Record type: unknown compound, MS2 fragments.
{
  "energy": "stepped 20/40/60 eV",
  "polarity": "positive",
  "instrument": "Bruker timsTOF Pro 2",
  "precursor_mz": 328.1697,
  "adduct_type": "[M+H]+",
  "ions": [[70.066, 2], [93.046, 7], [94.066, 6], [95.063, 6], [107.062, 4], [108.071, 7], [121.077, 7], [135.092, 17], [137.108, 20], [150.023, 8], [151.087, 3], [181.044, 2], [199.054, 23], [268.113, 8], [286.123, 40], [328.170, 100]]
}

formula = C15H25N3O3S
smiles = CC(C)OC1CCN(S(=O)(=O)c2c3c(nn2C)CCCC3)C1
